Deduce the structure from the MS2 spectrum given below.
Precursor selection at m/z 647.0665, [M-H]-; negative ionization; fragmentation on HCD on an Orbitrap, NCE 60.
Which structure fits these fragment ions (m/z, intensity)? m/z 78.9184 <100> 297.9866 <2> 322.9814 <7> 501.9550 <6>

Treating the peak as [M-H]- leaves a neutral of 647.0665 + 1.0073 = 648.0738 Da.
Elemental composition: C31H30Br2N4O2, +0.3 ppm, RDBE 18.
Observed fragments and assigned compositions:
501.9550 C24H14Br2N3-, loss of C7H15NO2
322.9814 C16H8BrN2O-, loss of C15H21BrN2O
78.9184 Br-, loss of C31H29BrN4O2; bromide
Q: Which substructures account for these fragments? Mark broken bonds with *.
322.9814 *N=C(*)c1c(-c2ccccc2)c2cc(Br)ccc2[nH]c1=O
Taken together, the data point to CCN(CC)CCC(=O)N1N=C(c2c(-c3ccccc3)c3cc(Br)ccc3[nH]c2=O)CC1c1ccc(Br)cc1 (C31H30Br2N4O2).
